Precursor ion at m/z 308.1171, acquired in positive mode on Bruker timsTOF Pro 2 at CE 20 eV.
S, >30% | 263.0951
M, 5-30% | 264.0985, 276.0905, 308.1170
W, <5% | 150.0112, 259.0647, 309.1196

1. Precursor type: [M+H]+
2. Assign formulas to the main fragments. 276.0905 C14H15ClN3O+, 263.0951 C14H16ClN2O+
3. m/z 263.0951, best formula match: C14H16ClN2O+
4. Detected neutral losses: CH4O (methanol) to 276.0905, CH3NO (formamide (or NH3 + CO)) to 263.0951
5. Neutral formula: C15H18ClN3O2
6. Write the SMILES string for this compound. COCC1(C(N)=O)CCCN1Cc1ccc(C#N)cc1Cl
